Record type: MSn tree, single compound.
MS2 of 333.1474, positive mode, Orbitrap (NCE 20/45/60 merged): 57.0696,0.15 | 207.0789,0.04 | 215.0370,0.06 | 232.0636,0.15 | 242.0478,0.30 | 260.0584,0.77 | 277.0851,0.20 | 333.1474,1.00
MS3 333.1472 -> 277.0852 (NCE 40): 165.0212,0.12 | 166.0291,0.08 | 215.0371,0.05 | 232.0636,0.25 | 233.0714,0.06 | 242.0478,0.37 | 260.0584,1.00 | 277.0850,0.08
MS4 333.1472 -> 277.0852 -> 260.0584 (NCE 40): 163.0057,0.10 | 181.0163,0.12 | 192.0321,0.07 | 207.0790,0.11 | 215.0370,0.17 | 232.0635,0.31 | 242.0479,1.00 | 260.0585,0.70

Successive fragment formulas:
C17H22ClN4O+ -(C4H8)-> C13H14ClN4O+ -(H3N)-> C13H11ClN3O+
Adduct: [M+H]+
Formula: C17H21ClN4O
Smiles: CC(C)(C)NC(=O)C1CCN(c2cnc3cc(Cl)ccc3n2)C1
